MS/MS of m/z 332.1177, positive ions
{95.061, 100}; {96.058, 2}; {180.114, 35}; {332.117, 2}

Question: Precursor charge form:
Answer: [M+H]+
Question: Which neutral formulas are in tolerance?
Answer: C15H17N5O2S (+0.4 ppm), C16H23Cl2NO2 (-0.5 ppm), C17H18ClN3O2 (+5.0 ppm), C14H22ClN3O2S (-5.1 ppm); 55 CHNOPSFCl formulas within 10 ppm
Question: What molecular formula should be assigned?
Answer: C15H17N5O2S
Question: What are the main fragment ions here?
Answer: 180.114 C9H14N3O+, 95.061 C5H7N2+
Question: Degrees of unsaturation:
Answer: 10
Question: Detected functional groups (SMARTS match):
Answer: tertiary amine; morpholine; thiophene; pyrazole
Question: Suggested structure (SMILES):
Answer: Cn1cc(CN2CCOCC2c2nc(-c3cccs3)no2)cn1
Question: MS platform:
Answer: Bruker timsTOF Pro 2
Question: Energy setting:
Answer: 20 eV
Question: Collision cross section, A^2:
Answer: 169.6
